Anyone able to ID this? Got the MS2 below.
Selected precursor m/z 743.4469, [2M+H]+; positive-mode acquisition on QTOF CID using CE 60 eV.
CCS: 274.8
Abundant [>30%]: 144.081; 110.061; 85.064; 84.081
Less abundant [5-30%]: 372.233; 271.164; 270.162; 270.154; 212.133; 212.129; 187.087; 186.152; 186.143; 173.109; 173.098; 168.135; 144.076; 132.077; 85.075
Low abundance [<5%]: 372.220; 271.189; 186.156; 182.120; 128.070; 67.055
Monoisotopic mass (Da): 371.2209. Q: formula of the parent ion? C42H59N6O6+. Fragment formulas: 187.087 C11H11N2O+; 186.152 C10H20NO2+; 144.081 C10H10N+; 110.061 C6H8NO+; 84.081 C5H10N+. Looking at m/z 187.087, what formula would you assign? C11H11N2O+. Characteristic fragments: 84.081 = tetrahydropyridinium (piperidine type). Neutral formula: C21H29N3O3. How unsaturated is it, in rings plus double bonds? 9. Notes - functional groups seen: urea; benzene ring; indole; piperidine. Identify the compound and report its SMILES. O=C(NCCc1c[nH]c2ccccc12)N1CCC(OCC2CCCO2)CC1.
